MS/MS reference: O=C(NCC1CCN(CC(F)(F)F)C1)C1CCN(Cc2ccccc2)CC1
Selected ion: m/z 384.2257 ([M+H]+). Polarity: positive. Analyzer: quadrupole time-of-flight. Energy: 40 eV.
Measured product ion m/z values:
low abundance, <5%: 141.1026; 164.0683
less abundant, 5-30%: 166.0843; 174.1280; 384.2260
abundant, >30%: 91.0546; 202.1227
CCS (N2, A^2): 190.2
